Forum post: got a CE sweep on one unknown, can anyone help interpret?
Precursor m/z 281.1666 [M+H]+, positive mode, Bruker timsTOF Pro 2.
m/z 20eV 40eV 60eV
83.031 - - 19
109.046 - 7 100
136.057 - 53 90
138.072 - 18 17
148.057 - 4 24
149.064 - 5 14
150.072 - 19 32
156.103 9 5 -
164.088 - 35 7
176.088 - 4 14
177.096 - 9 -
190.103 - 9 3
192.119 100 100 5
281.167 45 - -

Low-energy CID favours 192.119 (C12H15FN+), whereas high-energy CID favours 109.046 (C7H6F+).
FRAGMENTS	192.119 C12H15FN+, 176.088 C11H11FN+, 164.088 C10H11FN+, 150.072 C9H9FN+, 149.064 C9H8FN+, 148.057 C9H7FN+, 138.072 C8H9FN+, 136.057 C8H7FN+
FORMULA	C15H21FN2O2
NAME	N-[1-(2-fluoro-5-methylphenyl)piperidin-3-yl]-2-methoxyacetamide
SMILES	C1CCC(NC(=O)COC)CN1c1cc(C)ccc1F
